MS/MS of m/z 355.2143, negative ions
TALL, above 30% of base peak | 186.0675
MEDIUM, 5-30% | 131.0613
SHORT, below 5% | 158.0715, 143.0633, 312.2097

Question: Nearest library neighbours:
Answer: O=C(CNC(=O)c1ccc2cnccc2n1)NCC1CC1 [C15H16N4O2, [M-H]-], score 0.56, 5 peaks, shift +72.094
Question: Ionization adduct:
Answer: [M-H]-
Question: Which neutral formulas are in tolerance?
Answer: C20H28N4O2 (+1.0 ppm), C17H29FN4O3 (-2.2 ppm), C17H32ClF3N2 (+2.7 ppm), C13H33N4O5P (+7.6 ppm), C17H29F5N2 (-9.9 ppm); 34 CHNOPSFCl formulas within 10 ppm
Question: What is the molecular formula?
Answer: C20H28N4O2
Question: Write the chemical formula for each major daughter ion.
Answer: 186.0675 C10H8N3O-; 131.0613 C8H7N2-
Question: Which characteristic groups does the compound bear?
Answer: urea, benzene ring, piperidine, imidazole
Question: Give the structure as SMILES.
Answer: Cc1cccc2[nH]c(CNC(=O)N3CCCC(C4CCCCO4)C3)nc12
Question: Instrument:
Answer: Bruker timsTOF Pro 2
Question: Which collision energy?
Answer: 40 eV
Question: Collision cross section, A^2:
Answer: 190.3
